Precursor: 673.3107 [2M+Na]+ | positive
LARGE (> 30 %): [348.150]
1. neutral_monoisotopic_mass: 325.1602
2. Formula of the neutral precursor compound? C16H21F2N3O2
3. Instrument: Bruker timsTOF Pro 2
4. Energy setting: 20 eV
5. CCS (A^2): 250.4
